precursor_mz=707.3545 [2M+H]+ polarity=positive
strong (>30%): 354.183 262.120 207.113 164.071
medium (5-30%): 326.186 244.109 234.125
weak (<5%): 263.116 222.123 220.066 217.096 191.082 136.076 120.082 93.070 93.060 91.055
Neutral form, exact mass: 353.1739
What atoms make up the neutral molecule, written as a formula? C20H23N3O3
PRECURSOR_FORMULA: C40H47N6O6+
Annotate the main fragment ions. 354.183 C20H24N3O3+; 326.186 C19H24N3O2+; 262.120 C13H16N3O3+; 244.109 C13H14N3O2+; 234.125 C12H16N3O2+; 207.113 C11H15N2O2+; 164.071 C9H10NO2+; 136.076 C8H10NO+
Resolved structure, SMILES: Cc1ccccc1C1C(=O)NCCN1C(=O)c1cc(O)nc(C(C)C)c1
MS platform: Bruker timsTOF Pro 2
Collision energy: 60 eV
CCS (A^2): 250.2
